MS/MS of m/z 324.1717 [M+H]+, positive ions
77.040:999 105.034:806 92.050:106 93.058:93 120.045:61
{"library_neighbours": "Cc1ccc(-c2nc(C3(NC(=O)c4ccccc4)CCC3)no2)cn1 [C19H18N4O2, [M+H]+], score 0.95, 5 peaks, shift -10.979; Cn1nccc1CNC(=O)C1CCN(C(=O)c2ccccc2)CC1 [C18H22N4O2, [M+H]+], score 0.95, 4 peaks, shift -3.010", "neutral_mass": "323.1634", "formula": "C19H21N3O2", "fragments": "120.045 C7H6NO+, 105.034 C7H5O+, 93.058 C6H7N+, 92.050 C6H6N+, 77.040 C6H5+", "name": "1-(4-benzoyl-1,4-diazepan-1-yl)-2-(pyridin-3-yl)ethan-1-one", "smiles": "O=C(Cc1cccnc1)N1CCCN(C(=O)c2ccccc2)CC1", "instrument": "Bruker timsTOF Pro 2", "collision_energy": "60 eV", "ccs": "172.2"}
